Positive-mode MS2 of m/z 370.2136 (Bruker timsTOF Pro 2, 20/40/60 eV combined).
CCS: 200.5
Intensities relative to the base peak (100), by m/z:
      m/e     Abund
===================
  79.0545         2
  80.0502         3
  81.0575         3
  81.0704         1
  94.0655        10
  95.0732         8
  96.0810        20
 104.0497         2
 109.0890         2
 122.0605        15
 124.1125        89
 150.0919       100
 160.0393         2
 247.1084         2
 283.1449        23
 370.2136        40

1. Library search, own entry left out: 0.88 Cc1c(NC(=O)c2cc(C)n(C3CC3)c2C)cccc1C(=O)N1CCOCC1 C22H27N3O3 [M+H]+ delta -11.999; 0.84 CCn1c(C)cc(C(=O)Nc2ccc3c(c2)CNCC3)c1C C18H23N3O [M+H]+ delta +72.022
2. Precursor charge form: [M+H]+
3. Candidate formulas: C15H33Cl2N5O (+0.3 ppm), C21H27N3O3 (+2.9 ppm), C17H31F3NO2P (+5.1 ppm); 44 CHNOPSFCl formulas within 10 ppm
4. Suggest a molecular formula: C21H27N3O3
5. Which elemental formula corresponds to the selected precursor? C21H28N3O3+
6. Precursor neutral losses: C4H9NO (morpholine) to 283.1449
7. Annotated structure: CCn1c(C)cc(C(=O)Nc2cccc(C(=O)N3CCOCC3)c2C)c1C
8. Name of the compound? 1-ethyl-2,5-dimethyl-N-[2-methyl-3-(morpholine-4-carbonyl)phenyl]-1H-pyrrole-3-carboxamide
